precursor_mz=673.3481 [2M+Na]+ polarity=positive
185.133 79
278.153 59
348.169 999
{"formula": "C19H23N3O2", "smiles": "C1C2CCC(C2)C1(Cc1ccccc1)C(=O)NC(C)c1ncon1", "instrument": "Bruker timsTOF Pro 2", "collision_energy": "60 eV", "ccs": "248.4"}
